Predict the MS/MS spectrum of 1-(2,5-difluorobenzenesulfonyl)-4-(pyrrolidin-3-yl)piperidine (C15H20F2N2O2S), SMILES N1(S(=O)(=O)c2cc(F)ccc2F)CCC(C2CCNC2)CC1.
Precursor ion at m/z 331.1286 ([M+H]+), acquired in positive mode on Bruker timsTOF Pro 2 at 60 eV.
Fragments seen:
67.042/62 C4H5N+|68.050/77 C4H6N+|70.065/76 C4H8N+|79.054/92 C6H7+|80.050/181 C5H6N+|81.070/66 C6H9+|
82.065/999 C5H8N+|84.081/218 C5H10N+|94.066/153 C6H8N+|96.081/597 C6H10N+|98.097/48 C6H12N+|108.081/210|
109.089/130 C7H11N+|110.097/125 C7H12N+|113.020/410 C6H3F2+|122.097/86|124.113/371 C8H14N+|136.113/73|
141.026/80|176.982/121 C6H3F2O2S+
